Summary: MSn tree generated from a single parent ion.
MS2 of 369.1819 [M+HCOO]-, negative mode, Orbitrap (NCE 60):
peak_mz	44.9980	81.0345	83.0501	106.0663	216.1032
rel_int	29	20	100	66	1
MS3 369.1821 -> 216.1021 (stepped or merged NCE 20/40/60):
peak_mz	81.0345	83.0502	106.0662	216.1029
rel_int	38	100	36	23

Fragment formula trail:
C21H25N2O4- -(C8H11NO2)-> C13H14NO2-
formula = C20H24N2O2
smiles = Cc1cccc(NC(=O)CCCCC(=O)Nc2cccc(C)c2)c1
name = N,N'-bis(3-methylphenyl)hexanediamide
